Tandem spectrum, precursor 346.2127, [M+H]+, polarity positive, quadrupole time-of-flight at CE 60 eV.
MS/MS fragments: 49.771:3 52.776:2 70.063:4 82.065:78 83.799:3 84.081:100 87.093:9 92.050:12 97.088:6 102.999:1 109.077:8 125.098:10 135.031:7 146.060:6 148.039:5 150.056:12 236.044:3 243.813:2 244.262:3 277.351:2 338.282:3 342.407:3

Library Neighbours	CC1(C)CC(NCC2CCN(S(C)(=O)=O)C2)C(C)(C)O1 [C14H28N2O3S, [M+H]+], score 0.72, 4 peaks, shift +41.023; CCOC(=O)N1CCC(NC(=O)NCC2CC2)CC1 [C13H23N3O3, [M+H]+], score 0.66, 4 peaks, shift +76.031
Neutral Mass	345.2052
Formula	C19H27N3O3
Groups	amide, methoxy, tertiary amine, nitrile, benzene ring, pyrrolidine
Smiles	COc1cc(C#N)ccc1OCCCC(=O)N1CC(C)C(N(C)C)C1
